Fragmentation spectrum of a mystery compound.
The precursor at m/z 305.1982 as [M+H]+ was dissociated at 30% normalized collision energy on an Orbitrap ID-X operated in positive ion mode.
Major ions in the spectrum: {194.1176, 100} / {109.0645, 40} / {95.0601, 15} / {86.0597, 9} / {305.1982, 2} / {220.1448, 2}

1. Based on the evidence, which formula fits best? C16H24N4O2
2. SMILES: c1nc(CNC(=O)C2CCCCC2N2CCCC2=O)cn1C
